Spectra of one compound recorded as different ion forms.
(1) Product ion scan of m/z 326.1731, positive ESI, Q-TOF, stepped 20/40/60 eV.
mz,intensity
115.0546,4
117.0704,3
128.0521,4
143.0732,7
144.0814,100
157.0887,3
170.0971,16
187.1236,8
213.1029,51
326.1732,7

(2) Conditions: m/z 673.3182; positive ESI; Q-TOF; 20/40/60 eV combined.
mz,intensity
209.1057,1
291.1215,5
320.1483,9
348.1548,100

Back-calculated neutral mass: 325.1658 from 326.1731 as [M+H]+; 325.1645 from 673.3182 as [2M+Na]+.
{"formula": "C16H19N7O", "fragments": "from the [M+H]+ precursor, 213.1029 C13H13N2O+, 187.1236 C12H15N2+, 170.0971 C12H12N+, 144.0814 C10H10N+, 143.0732 C10H9N+", "smiles": "Cn1nnc(CNC(=O)N2CCCn3c(cc4ccccc43)C2)n1", "name": "N-[(2-methyl-2H-1,2,3,4-tetrazol-5-yl)methyl]-1H,2H,3H,4H,5H-[1,4]diazepino[1,2-a]indole-2-carboxamide"}
